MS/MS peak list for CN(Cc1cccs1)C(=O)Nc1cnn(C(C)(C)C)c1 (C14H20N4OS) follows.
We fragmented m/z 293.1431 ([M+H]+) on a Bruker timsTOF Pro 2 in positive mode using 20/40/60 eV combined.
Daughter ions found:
# Major, > 30 %
237.0809 [C10H13N4OS+] 110.0352 [C4H4N3O+] 97.0108 [C5H5S+]
# Moderate, 5–30 %
153.0778 [C6H9N4O+] 128.0534 [C6H10NS+] 82.0399 [C3H4N3+] 293.1424 [C14H21N4OS+]
# Minor, ≤ 5 %
154.0321 [C7H8NOS+]
CCS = 173.1
